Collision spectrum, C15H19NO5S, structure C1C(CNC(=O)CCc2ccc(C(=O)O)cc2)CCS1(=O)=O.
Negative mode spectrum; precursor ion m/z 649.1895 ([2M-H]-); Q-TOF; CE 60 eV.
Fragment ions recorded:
strong (>30%): 216.1395 324.0913
medium (5-30%): 64.9695 148.0770 214.1232 258.1133 280.1013
weak (<5%): 232.0799
